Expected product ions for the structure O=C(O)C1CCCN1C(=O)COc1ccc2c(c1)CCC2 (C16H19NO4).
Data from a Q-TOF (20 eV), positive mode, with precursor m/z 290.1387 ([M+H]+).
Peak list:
244.1338	100
216.1391	90
290.1392	79
147.0809	65
128.0712	43
70.0654	22
116.0707	14
156.0654	7
157.0731	6
100.0760	6
119.0851	5
175.0752	4
135.0816	2
CCS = 173.3
